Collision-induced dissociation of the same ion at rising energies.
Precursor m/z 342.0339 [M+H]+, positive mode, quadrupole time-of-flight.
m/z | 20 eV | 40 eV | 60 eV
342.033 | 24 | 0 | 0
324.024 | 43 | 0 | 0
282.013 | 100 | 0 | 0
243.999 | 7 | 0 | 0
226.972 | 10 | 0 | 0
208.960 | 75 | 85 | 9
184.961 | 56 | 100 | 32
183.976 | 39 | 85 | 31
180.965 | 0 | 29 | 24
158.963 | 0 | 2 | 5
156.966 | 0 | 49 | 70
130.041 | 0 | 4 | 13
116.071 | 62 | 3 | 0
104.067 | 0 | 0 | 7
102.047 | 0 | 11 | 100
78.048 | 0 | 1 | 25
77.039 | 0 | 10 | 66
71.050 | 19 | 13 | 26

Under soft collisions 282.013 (C12H13BrNO2+) leads; under hard collisions 102.047 (C8H6+) leads.
{"fragments": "324.024 C14H15BrNO3+, 282.013 C12H13BrNO2+, 208.960 C9H6BrO+, 183.976 C7H7BrN+, 180.965 C8H6Br+, 156.966 C6H6Br+, 130.041 C9H6O+, 116.071 C5H10NO2+", "formula": "C14H16BrNO4", "smiles": "O=C(O)CC(NC(=O)C1CCCO1)c1cccc(Br)c1", "name": "3-(3-bromophenyl)-3-{[(2S)-oxolan-2-yl]formamido}propanoic acid"}
